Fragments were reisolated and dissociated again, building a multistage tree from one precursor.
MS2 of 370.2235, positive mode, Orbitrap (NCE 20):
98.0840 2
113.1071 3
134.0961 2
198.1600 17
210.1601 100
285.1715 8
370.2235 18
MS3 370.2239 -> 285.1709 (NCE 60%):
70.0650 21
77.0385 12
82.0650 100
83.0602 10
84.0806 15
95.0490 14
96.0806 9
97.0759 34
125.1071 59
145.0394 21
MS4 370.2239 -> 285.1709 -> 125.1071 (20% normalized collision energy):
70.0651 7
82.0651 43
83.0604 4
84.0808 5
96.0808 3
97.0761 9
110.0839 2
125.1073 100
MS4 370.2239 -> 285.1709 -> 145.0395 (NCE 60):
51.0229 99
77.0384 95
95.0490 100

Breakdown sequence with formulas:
C20H28N5O2+ -(C4H7NO)-> C16H21N4O+ -(C9H8N2O)-> C7H13N2+
C20H28N5O2+ -(C4H7NO)-> C16H21N4O+ -(C8H16N2)-> C8H5N2O+
Determine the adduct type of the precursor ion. [M+H]+. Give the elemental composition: C20H27N5O2. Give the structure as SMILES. CC(C(=O)NC1CC1)N1CCN(CCc2nc(-c3ccccc3)no2)CC1.
